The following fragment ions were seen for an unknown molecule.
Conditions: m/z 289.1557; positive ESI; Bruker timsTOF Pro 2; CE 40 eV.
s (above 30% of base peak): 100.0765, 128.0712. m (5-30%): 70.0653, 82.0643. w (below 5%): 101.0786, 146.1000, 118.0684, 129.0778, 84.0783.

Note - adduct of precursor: [M+H]+
What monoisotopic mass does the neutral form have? 288.1474
Give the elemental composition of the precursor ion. C16H21N2O3+
Peak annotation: 128.0712 C6H10NO2+; 100.0765 C5H10NO+; 82.0643 C5H8N+; 70.0653 C4H8N+
Determine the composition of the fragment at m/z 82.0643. C5H8N+
Determine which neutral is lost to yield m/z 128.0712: C10H11NO
Class-specific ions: 70.0653 = pyrrolinium (proline/pyrrolidine immonium)
Write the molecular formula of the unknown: C16H20N2O3
Unsaturation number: 8
Substructures: carboxylic acid, amide, tertiary amine, benzene ring, pyrrolidine
Write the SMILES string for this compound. c1cccc2c1CC(C)N2C(=O)CN1CCCC1C(=O)O
Which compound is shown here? 1-[2-(2-methyl-2,3-dihydro-1H-indol-1-yl)-2-oxoethyl]pyrrolidine-2-carboxylic acid
